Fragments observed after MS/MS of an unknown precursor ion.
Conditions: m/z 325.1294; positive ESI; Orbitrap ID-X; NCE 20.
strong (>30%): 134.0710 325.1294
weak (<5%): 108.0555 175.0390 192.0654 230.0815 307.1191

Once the [M+H]+ adduct is accounted for, M = 325.1294 - 1.0073 = 324.1221 Da.
Only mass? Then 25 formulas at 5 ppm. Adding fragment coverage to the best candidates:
C17H16N4O3 -0.4 ppm, 100%
C10H16N10OS -2.5 ppm, 100%
C14H17FN4O4 -3.9 ppm, 100%
Coverage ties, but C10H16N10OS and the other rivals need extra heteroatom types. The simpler C17H16N4O3 is right (-0.4 ppm; RDBE 12).
Assign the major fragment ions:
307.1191 C17H15N4O2+, loss of water (H2O)
175.0390 C10H7O3+, loss of C7H10N4
134.0710 C7H8N3+, loss of C10H9NO3
Spectrum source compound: COc1cccc2cc(C(=O)NC3CN(c4cnccn4)C3)oc12, C17H16N4O3.
